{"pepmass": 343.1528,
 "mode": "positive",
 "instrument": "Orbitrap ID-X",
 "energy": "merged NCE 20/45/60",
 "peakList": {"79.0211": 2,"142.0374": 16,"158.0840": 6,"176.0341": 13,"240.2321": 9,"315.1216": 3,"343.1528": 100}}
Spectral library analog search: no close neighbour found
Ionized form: [M+Na]+
Q: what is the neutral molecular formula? C19H20N4O
Can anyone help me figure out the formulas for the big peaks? 142.0374 C6H5N3Na+
Lost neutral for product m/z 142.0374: C13H15NO
What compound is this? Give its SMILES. C1CC(CNC(=O)c2nccn3ccnc23)(Cc2ccccc2)C1
